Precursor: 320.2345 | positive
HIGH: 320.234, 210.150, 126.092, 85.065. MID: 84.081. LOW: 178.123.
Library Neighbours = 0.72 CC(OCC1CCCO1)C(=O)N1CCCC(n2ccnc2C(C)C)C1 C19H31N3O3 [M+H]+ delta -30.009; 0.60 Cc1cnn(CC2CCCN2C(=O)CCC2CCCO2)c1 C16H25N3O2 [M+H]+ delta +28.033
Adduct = [M+H]+
Formula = C18H29N3O2
Smiles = COC1(CC(=O)N2CCCC2Cn2ccnc2C(C)C)CCC1
Instrument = Bruker timsTOF Pro 2
Collision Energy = stepped 20/40/60 eV
Ccs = 174.9
